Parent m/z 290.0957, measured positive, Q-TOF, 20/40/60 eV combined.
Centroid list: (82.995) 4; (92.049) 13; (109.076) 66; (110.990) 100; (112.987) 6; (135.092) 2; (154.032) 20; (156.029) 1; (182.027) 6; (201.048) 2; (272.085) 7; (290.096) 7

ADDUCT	[M+H]+
NEUTRAL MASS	289.0885
FORMULA	C14H15N3O2S
FRAGMENTS	272.085 C14H14N3OS+; 154.032 C7H8NOS+; 110.990 C5H3OS+; 109.076 C6H9N2+; 92.049 C6H6N+
SMILES	O=C(NC(C)C(=O)Nc1cc(C)ccn1)c1cccs1
